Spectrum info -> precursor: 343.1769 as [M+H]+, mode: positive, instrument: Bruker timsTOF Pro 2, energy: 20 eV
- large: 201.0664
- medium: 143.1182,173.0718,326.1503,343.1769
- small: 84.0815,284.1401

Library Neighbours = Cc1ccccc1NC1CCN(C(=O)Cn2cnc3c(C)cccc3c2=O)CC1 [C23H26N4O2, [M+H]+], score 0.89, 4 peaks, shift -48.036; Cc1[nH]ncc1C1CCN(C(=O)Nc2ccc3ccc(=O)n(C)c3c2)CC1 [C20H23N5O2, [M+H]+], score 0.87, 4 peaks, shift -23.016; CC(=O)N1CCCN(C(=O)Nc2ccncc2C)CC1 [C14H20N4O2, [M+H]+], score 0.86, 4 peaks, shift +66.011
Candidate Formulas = C18H22N4O3 (+1.3 ppm), C16H24F2N4S (+1.9 ppm), C14H30O7S (-4.7 ppm), C15H28F2O4S (+5.8 ppm), C18H27FO3S (+9.1 ppm); 49 CHNOPSFCl formulas within 10 ppm
Formula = C18H22N4O3
Neutral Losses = H3N (ammonia) to 326.1503
Rdbe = 10
Groups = amide, benzene ring, piperidine, pyrimidine
Smiles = Cc1cccc2c(=O)n(CC(=O)N3CCCCC3CC(N)=O)cnc12
